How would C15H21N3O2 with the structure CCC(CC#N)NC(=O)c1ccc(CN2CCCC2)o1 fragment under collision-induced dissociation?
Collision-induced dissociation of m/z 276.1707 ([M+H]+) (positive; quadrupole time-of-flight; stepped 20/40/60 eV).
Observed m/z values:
[79.019,5] (C5H3O+)
[80.026,3]
[81.035,9] (C5H5O+)
[95.050,5]
[96.045,4] (C5H6NO+)
[108.021,16]
[109.066,3]
[121.066,3] (C8H9O+)
[124.040,7] (C6H6NO2+)
[136.076,14] (C8H10NO+)
[164.071,54] (C9H10NO2+)
[205.098,100] (C11H13N2O2+)
[276.171,44] (C15H22N3O2+)
Ion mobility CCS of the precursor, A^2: 163.5
